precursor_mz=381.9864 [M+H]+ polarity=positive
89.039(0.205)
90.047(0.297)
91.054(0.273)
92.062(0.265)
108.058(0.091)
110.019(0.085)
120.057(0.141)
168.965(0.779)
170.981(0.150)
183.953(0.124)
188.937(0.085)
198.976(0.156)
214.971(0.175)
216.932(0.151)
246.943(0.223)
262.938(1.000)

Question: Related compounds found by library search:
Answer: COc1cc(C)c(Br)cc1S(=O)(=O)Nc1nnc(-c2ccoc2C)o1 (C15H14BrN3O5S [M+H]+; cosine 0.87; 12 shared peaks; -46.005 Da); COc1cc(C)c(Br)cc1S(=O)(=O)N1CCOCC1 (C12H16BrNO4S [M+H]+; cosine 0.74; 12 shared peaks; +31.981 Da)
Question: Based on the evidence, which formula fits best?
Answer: C14H12BrN3O3S
Question: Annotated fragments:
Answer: 262.938 C8H8BrO3S+, 168.965 C7H6Br+, 92.062 C7H8+, 91.054 C7H7+, 90.047 C7H6+
Question: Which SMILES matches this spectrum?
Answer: COc1cc(C)c(Br)cc1S(=O)(=O)n1nnc2ccccc21
Question: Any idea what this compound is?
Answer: 1-(5-bromo-2-methoxy-4-methylbenzenesulfonyl)-1H-1,2,3-benzotriazole
Question: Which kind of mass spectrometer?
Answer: Bruker timsTOF Pro 2
Question: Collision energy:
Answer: 20/40/60 eV combined
Question: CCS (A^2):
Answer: 172.5
